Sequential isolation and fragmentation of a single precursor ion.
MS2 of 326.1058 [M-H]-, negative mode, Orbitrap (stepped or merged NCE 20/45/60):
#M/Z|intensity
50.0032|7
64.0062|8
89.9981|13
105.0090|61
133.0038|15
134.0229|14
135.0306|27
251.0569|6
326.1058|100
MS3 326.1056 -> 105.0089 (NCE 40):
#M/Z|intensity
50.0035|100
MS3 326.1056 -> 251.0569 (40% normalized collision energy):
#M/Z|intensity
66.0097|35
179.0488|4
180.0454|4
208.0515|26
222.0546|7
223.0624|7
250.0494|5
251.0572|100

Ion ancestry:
C16H13FN5O2- -(C3H6FN)-> C13H7N4O2-
{"formula": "C16H14FN5O2", "smiles": "O=C(c1[nH]nc2nc[nH]c(=O)c12)N(Cc1ccccc1F)C1CC1"}
